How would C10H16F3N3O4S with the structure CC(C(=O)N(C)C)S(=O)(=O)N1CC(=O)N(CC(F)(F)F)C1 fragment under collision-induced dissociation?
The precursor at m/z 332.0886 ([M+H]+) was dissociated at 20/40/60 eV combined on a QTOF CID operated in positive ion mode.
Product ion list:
+++ [>30%]: 164.0386 [C5H10NO3S+]. ++ [5-30%]: 100.0765 [C5H10NO+]; 72.0818 [C4H10N+]. + [<5%]: 193.0652 [C6H13N2O3S+]; 72.0454 [C3H6NO+].
